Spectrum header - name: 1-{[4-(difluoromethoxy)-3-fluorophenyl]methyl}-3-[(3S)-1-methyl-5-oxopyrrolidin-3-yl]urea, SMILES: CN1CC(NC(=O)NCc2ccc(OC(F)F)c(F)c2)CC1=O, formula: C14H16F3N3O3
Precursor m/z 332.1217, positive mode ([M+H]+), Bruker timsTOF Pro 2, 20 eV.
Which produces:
# mass/charge	RelativeIntensity
98.061	100
115.087	25
125.041	2
175.037	22
235.070	8
312.116	6
332.122	20
CCS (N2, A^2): 167.5
